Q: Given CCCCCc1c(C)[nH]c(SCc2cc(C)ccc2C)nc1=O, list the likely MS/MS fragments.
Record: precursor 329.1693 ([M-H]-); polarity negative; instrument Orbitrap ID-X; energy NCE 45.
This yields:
| m/z | rel. int. | ion |
|---|---|---|
| 211.0901 | 999 | C10H15N2OS- |
| 57.9751 | 805 |  |
| 167.0277 | 757 | C7H7N2OS- |
| 142.0659 | 361 |  |
